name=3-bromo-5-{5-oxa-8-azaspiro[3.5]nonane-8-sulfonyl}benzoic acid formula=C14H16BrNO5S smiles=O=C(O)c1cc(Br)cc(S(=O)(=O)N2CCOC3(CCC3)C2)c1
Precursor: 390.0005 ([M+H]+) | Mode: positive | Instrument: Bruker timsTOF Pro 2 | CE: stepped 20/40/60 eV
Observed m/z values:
65.0386,5 (C5H5+); 67.0542,16 (C5H7+); 81.0568,8 (C5H7N+); 82.0651,15 (C5H8N+); 83.0734,17 (C5H9N+); 96.0812,94 (C6H10N+); 98.0598,12 (C5H8NO+); 110.0950,12 (C7H12N+); 126.0929,5 (C7H12NO+); 127.0998,100 (C7H13NO+); 142.0851,10; 142.9497,23; 144.9512,8; 198.9387,30 (C7H4BrO2+); 200.9376,39; 226.9483,5; 305.9425,19 (C9H9BrNO4S+); 307.9477,5 (C13H9BrO2S+); 390.0008,10 (C14H17BrNO5S+)
Collision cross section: 176.9
